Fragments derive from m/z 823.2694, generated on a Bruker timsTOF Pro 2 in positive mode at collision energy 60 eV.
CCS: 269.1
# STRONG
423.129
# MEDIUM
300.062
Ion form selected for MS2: [2M+Na]+. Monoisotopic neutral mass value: 400.1399. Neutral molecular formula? C22H19F3N2O2. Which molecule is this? N-[(4,5,6,7-tetrahydro-1,2-benzoxazol-3-yl)methyl]-4'-(trifluoromethyl)-[1,1'-biphenyl]-2-carboxamide. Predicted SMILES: O=C(NCc1noc2c1CCCC2)c1ccccc1-c1ccc(C(F)(F)F)cc1.
